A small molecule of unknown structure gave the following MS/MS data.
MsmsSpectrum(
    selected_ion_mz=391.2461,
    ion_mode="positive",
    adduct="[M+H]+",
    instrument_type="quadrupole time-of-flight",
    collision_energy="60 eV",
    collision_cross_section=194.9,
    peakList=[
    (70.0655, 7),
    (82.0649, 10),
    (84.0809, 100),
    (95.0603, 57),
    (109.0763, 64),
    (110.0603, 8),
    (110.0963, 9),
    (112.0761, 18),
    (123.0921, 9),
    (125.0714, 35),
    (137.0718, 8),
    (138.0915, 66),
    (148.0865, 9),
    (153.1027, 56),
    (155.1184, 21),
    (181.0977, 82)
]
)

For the [M+H]+ case the neutral comes to 391.2461 - 1.0073 = 390.2388 Da.
Tolerance 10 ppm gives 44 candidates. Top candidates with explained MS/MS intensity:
C16H31FN6O4 -0.7 ppm, 100%
C17H35N4O4P -2.0 ppm, 98%
C19H30N6O3 +2.3 ppm, 98%
C14H31ClN10O +4.5 ppm, 98%
Parsimony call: C19H30N6O3 (+2.3 ppm, RDBE 8) beats C16H31FN6O4, which covers the fragments equally but needs more heteroatom kinds.
Fragment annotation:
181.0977 C9H13N2O2+, loss of C10H18N4O
155.1184 C8H15N2O+, loss of C11H16N4O2
153.1027 C8H13N2O+, loss of C11H18N4O2
138.0915 C8H12NO+, loss of C11H19N5O2
125.0714 C6H9N2O+, loss of C13H22N4O2
112.0761 C6H10NO+, loss of C13H21N5O2
109.0763 C6H9N2+, loss of C13H22N4O3
95.0603 C5H7N2+, loss of C14H24N4O3
84.0809 C5H10N+, loss of C14H21N5O3; tetrahydropyridinium (piperidine type)
Matched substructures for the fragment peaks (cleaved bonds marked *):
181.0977 *C(=O)NC1CC2CCCCN2C1=O
155.1184 *NC1CC2CCCCN2C1=O
153.1027 *NC1CC2CCCCN2C1=O
138.0915 *C1CC2CCCCN2C1=O
Result: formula C19H30N6O3, SMILES CN1CCOC(CNC(=O)NC2CC3CCCCN3C2=O)C1c1cnn(C)c1
